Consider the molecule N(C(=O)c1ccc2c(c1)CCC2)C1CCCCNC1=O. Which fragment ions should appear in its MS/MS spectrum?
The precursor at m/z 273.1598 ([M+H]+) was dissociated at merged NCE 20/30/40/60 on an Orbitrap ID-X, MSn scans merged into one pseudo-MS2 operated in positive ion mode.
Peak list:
[89.0385] 108 C7H5+, [91.0542] 471 C7H7+, [115.0541] 487 C9H7+, [135.0803] 193, [145.0647] 999 C10H9O+, [145.0758] 158 C9H9N2+, [273.1599] 100 C16H21N2O2+
